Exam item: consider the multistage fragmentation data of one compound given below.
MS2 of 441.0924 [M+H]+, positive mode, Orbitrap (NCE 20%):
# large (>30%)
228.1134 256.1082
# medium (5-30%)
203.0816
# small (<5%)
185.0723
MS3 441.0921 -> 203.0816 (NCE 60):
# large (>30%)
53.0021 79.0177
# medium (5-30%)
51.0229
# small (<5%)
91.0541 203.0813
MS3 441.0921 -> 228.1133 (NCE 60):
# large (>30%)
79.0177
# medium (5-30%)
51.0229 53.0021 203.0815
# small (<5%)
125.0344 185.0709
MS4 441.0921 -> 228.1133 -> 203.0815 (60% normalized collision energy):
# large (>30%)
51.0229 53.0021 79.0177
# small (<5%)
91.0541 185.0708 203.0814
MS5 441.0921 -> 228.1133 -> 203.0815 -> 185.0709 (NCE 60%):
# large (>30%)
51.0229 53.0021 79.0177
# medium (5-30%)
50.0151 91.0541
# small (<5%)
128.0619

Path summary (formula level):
C21H22BrN4O2+ -(C10H11BrN2)-> C11H11N2O2+
C21H22BrN4O2+ -(C8H8BrNO)-> C13H14N3O+
Neutral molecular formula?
C21H21BrN4O2
Inferred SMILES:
Cc1cc(Br)ccc1NC(=O)CN(C)C(=O)c1cc(Cc2ccccc2)[nH]n1
